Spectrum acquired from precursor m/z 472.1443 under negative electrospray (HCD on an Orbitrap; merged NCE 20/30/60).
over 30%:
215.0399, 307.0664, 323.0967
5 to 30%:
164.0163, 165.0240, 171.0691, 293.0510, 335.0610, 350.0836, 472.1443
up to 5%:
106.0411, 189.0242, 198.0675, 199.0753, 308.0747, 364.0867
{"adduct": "[M-H]-", "neutral_mass": "473.1522", "precursor_ion": "C25H22N5O3S-", "fragments": "335.0610 C17H11N4O2S-; 323.0967 C17H15N4OS-; 307.0664 C16H11N4OS-; 215.0399 C10H7N4S-; 171.0691 C11H9NO-; 165.0240 C6H5N4S-; 164.0163 C6H4N4S-", "formula": "C25H23N5O3S", "rdbe": "17", "groups": "amide, methoxy, aniline nitrogen, benzene ring, thiophene", "smiles": "COc1ccc(NC(=O)C2=C(C)Nc3nc(-c4cccs4)nn3C2c2ccccc2OC)cc1"}
